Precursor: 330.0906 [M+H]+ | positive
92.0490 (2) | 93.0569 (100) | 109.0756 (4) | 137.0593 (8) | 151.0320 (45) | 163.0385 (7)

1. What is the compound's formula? C16H15N3O3S
2. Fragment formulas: 151.0320 C7H7N2S+; 137.0593 C8H9O2+; 93.0569 C6H7N+
3. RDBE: 11
4. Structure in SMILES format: O=C(NC(=S)NCc1cccnc1)c1ccc2c(c1)OCCO2
5. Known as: N-(2,3-dihydro-1,4-benzodioxin-6-ylcarbonyl)-N'-(3-pyridinylmethyl)thiourea
6. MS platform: Orbitrap ID-X
7. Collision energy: NCE 60%
